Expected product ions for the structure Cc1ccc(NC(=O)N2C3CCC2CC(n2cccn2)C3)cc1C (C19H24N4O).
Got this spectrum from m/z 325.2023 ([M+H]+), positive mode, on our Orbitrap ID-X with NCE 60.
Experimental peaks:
93.0698 999 C7H9+
91.0542 637 C7H7+
69.0446 578 C3H5N2+
110.0964 317 C7H12N+
204.1139 214 C11H14N3O+
95.0491 131 C6H7O+
67.0541 118 C5H7+
68.0494 78 C4H6N+
105.0447 45 C6H5N2+
77.0383 44 C6H5+
95.0603 43 C5H7N2+
120.0807 23 C8H10N+
136.0764 23 C8H10NO+
176.0935 21
